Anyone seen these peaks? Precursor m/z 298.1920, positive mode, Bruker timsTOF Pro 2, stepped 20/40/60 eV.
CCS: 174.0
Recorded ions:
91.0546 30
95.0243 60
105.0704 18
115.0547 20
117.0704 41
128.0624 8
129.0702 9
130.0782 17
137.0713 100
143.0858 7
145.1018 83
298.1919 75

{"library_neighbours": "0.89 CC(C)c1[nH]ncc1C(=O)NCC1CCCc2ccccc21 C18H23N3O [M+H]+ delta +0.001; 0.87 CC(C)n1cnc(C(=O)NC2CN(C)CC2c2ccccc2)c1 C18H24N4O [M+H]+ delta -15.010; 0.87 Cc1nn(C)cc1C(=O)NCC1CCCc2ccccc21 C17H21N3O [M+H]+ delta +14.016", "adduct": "[M+H]+", "candidate_formulas": "C18H23N3O (+2.1 ppm), C16H28NO2P (-3.5 ppm), C12H25F2N3O3 (-5.6 ppm), C13H23F4N3 (+6.4 ppm); 15 CHNOPSFCl formulas within 10 ppm", "formula": "C18H23N3O", "fragments": "145.1018 C11H13+; 137.0713 C7H9N2O+; 95.0243 C4H3N2O+", "diagnostic_ions": "91.0546 = benzyl/tropylium", "smiles": "CC(C)n1cc(C(=O)NCC2CCCc3ccccc32)cn1"}
